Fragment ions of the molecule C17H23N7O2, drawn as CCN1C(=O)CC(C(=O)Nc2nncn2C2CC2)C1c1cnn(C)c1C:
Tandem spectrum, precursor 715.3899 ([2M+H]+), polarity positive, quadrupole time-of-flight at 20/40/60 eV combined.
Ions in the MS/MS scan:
125.083 17
135.092 6
151.062 52
152.118 3
163.086 2
206.130 9
208.145 56
234.124 38
262.129 12
285.145 4
313.141 40
358.200 100
